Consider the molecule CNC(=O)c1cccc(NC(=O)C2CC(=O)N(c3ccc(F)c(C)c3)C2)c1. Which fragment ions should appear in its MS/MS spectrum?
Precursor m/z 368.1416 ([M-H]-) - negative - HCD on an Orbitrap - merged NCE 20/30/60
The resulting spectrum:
(92.050 0.079); (144.045 0.044); (146.060 0.141); (149.071 0.123); (175.050 0.047)
(203.082 0.190); (231.078 1.000); (368.144 0.074)
